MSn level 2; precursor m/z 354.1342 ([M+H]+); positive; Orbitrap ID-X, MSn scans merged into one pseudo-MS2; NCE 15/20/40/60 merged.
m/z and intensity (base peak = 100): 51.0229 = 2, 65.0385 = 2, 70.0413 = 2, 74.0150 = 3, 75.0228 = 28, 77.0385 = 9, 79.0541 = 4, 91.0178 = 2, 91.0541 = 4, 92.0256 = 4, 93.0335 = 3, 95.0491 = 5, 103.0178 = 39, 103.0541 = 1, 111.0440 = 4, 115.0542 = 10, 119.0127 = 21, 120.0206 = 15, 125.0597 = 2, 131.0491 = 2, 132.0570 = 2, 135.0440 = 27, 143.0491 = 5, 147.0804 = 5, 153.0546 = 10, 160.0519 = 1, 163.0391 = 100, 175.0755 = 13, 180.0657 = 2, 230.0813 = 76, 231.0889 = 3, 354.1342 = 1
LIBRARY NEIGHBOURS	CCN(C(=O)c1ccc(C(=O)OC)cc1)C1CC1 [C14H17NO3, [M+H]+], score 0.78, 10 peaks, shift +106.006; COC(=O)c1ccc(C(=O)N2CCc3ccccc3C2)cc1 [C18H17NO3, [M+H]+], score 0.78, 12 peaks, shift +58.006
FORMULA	C20H19NO5
PRECURSOR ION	C20H20NO5+
FRAGMENTS	230.0813 C13H12NO3+; 175.0755 C11H11O2+; 163.0391 C9H7O3+; 135.0440 C8H7O2+; 120.0206 C7H4O2+; 119.0127 C7H3O2+; 103.0178 C7H3O+; 75.0228 C6H3+
SMILES	N(CC#CCOc1ccccc1OC)C(=O)c1ccc(C(=O)OC)cc1
